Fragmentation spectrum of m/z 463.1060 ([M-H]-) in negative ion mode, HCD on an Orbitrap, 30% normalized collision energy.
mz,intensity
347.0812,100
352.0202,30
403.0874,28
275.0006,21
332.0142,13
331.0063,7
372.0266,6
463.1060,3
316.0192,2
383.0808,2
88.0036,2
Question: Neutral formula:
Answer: C18H18ClF5N6O
Question: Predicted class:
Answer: Pyrimidines and pyrimidine derivatives
Question: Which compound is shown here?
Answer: Cevipabulin
Question: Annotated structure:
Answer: CNCCCOc1cc(F)c(-c2c(Cl)nc3ncnn3c2NC(C)C(F)(F)F)c(F)c1
